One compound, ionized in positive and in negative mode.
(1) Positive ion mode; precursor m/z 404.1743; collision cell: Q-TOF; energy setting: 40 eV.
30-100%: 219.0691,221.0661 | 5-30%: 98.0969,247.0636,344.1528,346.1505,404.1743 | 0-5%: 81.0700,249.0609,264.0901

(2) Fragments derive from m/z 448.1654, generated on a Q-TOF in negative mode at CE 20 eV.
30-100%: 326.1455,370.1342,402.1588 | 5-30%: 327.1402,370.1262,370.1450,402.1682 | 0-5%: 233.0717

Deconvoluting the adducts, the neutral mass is 403.1670 from 404.1743 as [M+H]+; 403.1672 from 448.1654 as [M+HCOO]-.
1. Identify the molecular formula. C21H26ClN3O3
2. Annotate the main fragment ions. from the [M+HCOO]- precursor, 402.1588 C21H25ClN3O3-; 370.1342 C20H21ClN3O2-; 326.1455 C19H21ClN3-
3. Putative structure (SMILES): c1(CC(=O)NC2(C(=O)OC)CCCCC2)c(C)nn(-c2ccc(Cl)cc2)c1C
